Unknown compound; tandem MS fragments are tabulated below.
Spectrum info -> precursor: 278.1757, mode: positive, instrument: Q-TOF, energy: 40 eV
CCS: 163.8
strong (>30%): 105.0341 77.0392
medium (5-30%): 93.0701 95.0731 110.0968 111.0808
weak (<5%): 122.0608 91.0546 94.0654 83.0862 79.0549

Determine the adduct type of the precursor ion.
[M+H]+
What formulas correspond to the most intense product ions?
122.0608 C7H8NO+; 111.0808 C7H11O+; 110.0968 C7H12N+; 105.0341 C7H5O+; 95.0731 C6H9N+; 93.0701 C7H9+; 77.0392 C6H5+
Which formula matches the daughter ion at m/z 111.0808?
C7H11O+
Structurally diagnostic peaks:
105.0341 = benzoyl, 77.0392 = phenyl
Top-ranked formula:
C16H23NO3
Functional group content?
amide; alcohol; benzene ring
What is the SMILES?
c1ccccc1C(=O)NC1(CO)CC(OCC)C1(C)C
